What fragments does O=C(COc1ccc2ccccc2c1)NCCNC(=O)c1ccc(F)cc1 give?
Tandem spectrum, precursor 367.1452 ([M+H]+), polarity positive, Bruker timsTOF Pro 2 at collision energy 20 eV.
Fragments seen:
strong (>30%): 227.1182 [C14H15N2O+] 228.1113
medium (5-30%): 123.0247 [C7H4FO+] 166.0669 [C9H9FNO+] 349.1348 [C21H18FN2O2+] 367.1451 [C21H20FN2O3+]
weak (<5%): 165.0828 [C9H10FN2+] 229.1055
CCS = 195.1
